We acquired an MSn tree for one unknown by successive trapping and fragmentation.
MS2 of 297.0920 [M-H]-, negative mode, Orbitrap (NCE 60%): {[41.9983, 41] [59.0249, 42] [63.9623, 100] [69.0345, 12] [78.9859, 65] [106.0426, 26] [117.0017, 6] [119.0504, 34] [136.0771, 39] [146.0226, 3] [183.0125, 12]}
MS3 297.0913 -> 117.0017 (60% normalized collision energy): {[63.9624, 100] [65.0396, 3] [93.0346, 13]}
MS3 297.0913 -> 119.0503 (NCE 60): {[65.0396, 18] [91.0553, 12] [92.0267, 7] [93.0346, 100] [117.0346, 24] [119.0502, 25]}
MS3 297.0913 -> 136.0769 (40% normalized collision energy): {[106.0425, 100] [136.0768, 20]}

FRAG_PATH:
C13H17N2O4S- -(C9H12N2O2)-> C4H5O2S-
C13H17N2O4S- -(C5H10N2O3S)-> C8H7O-
C13H17N2O4S- -(C5H7NO3S)-> C8H10NO-
- Deduce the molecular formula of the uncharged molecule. C13H18N2O4S
- Tentative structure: O=C(NCCc1ccc(O)cc1)NC1CCS(=O)(=O)C1
